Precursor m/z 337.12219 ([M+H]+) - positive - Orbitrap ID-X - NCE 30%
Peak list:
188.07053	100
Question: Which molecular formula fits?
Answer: C16H20N2O4S
Question: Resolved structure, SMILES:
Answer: C1CN(C(=O)c2ccc3c(c2)C(C)(C)C(=O)N3)CC1S(C)(=O)=O
